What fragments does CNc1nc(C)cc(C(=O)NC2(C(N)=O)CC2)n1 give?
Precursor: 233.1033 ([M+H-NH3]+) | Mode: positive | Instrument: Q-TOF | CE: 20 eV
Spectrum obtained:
205.1089 <100> 122.0717 <17> 233.1039 <5> 164.0831 <5> 149.0712 <4> 191.0927 <3>
123.0803 <3> 135.0540 <2>
